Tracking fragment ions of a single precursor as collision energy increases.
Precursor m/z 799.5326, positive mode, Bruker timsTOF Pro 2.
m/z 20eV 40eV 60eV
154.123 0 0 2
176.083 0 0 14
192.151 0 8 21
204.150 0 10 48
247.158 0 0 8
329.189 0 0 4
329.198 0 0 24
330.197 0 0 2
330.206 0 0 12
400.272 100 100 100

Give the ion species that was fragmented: [2M+H]+. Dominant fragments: 400.272 C22H34N5O2+, 329.198 C18H25N4O2+, 204.150 C12H18N3+, 192.151 C11H18N3+, 176.083 C9H10N3O+. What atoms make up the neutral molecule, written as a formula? C22H33N5O2. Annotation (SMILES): CCN1CCN(c2ccc(CNC(=O)N3CC4(CCC4)C4COCC43)cn2)CC1.
